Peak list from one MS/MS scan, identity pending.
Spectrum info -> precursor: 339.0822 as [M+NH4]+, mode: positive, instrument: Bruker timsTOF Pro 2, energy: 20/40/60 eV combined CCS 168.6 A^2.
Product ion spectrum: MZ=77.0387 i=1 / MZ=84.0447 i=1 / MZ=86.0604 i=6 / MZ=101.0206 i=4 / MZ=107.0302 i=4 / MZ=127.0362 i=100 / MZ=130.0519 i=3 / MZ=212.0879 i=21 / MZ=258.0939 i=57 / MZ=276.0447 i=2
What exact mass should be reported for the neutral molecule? 321.0482
Key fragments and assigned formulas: 127.0362 C7H5F2+, 86.0604 C4H8NO+
Which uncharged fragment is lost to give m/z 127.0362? C5H12N2O5S
Which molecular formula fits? C12H13F2NO5S
Unsaturation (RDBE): 6
Substructure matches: carboxylic acid; sulfonamide; benzene ring; morpholine; aryl fluoride
Annotation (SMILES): O=C(O)C1COCCN1S(=O)(=O)Cc1cccc(F)c1F
